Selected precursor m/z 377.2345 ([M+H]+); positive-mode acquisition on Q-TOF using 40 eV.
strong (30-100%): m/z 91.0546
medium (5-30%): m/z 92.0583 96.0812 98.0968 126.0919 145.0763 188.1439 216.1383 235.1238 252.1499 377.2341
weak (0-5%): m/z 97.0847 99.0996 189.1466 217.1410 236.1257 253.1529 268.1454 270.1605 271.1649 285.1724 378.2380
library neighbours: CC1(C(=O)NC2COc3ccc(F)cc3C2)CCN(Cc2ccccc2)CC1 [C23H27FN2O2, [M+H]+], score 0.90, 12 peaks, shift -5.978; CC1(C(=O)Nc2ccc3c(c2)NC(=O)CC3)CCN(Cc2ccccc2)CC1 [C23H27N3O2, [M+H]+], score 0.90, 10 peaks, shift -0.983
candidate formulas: C23H28N4O (+2.4 ppm), C15H32F4N4S (-3.1 ppm), C22H32O5 (+6.0 ppm); 37 CHNOPSFCl formulas within 10 ppm
formula: C23H28N4O
fragments: 98.0968 C6H12N+; 96.0812 C6H10N+; 91.0546 C7H7+
diagnostic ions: 91.0546 = benzyl/tropylium
groups: amide; tertiary amine; benzene ring; piperidine; pyrazole
smiles: CC1(C(=O)NCCc2ccc3cn[nH]c3c2)CCN(Cc2ccccc2)CC1
